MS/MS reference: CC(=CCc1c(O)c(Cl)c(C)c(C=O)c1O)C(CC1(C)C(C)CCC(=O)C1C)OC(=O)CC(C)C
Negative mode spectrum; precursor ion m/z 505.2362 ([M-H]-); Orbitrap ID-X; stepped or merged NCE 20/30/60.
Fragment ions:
[101.0608]=0.43 C5H9O2-; [209.0008]=0.50; [213.0554]=0.14 C13H9O3-; [227.0710]=0.06 C14H11O3-; [228.0788]=0.09 C14H12O3-; [264.0550]=0.11 C14H13ClO3-; [403.1661]=1.00 C23H28ClO4-; [505.2345]=0.07 C28H38ClO6-
